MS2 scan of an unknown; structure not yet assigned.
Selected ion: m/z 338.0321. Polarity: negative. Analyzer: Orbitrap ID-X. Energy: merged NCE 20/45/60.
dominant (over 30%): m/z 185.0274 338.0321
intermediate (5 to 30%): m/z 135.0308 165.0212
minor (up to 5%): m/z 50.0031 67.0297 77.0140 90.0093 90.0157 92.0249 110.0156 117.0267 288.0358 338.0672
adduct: [M-H]-
fragments: 50.0031 C3N-
formula: C13H8F3N5OS
groups: amide; benzene ring; pyrazole; aryl fluoride
smiles: O=C(Nc1nc(-c2ccc(F)cc2)ns1)c1ccn(C(F)F)n1
